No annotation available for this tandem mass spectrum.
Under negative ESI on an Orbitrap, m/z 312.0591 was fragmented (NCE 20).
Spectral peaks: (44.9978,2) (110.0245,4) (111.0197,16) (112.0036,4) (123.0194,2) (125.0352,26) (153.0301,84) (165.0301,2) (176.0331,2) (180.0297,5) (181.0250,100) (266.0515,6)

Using [M+HCOO]-, the arithmetic 312.0591 - 44.9982 gives 267.0609 Da for M.
Taking C9H9N5O5 from the 15 candidates at 5 ppm (+2.0 ppm error, RDBE 8).
Subformula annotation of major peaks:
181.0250 C7H5N2O4-, loss of C3H5N3O3
180.0297 C8H6NO4-, loss of C2H4N4O3
153.0301 C6H5N2O3-, loss of C4H5N3O4
125.0352 C5H5N2O2-, loss of C5H5N3O5
111.0197 C4H3N2O2-, loss of C6H7N3O5
Pretty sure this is [N-]=[N+]=NC1(CO)OC2C(Oc3nc(=O)ccn32)C1O - formula checks out as C9H9N5O5.
